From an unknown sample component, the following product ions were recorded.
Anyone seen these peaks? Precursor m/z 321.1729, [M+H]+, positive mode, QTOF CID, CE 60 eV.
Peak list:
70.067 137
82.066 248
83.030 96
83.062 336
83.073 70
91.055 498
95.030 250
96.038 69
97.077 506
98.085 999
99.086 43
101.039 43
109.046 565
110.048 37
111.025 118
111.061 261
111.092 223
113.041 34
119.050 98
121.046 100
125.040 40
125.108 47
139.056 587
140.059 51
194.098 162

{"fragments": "139.056 C8H8FO+; 111.061 C7H8F+; 109.046 C7H6F+; 98.085 C5H10N2+; 97.077 C5H9N2+; 95.030 C6H4F+; 83.062 C4H7N2+; 82.066 C5H8N+", "formula": "C16H21FN4O2", "smiles": "Cc1noc(C2CN(CCOc3ccccc3F)CCN2C)n1"}
